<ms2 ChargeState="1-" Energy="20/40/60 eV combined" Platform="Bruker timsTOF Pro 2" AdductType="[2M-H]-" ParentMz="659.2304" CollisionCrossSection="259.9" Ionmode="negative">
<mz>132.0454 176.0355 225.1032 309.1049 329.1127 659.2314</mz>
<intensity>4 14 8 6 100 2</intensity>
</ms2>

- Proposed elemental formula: C15H17F3N2O3
- What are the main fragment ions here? 225.1032 C14H13N2O-; 176.0355 C9H6NO3-; 132.0454 C8H6NO-
- Top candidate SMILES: O=C(O)c1cccc(CNC(=O)N2CCCC(C(F)(F)F)C2)c1
